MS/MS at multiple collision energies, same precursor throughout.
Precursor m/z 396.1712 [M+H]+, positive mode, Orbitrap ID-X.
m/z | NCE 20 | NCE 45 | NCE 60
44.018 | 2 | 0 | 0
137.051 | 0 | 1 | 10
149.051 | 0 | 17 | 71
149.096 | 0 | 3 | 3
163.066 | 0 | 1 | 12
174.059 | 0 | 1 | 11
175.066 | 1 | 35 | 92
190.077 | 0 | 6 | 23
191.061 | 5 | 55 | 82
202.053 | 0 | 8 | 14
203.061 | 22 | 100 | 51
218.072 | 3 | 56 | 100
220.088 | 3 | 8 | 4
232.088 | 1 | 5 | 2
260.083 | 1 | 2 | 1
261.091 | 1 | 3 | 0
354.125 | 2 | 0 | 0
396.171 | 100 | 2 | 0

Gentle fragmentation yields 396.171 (C22H23FN3O3+) as the main ion, while stronger fragmentation makes 218.072 (C11H9FN3O+) the main ion.
For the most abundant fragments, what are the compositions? 218.072 C11H9FN3O+; 203.061 C11H8FN2O+; 202.053 C11H7FN2O+; 191.061 C10H8FN2O+; 190.077 C10H9FN3+; 175.066 C10H8FN2+; 174.059 C10H7FN2+; 163.066 C9H8FN2+
What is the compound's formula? C22H22FN3O3
Annotated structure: CC(C)c1ccc(OCC(=O)N2CCc3nc4ccc(F)cn4c(=O)c3C2)cc1
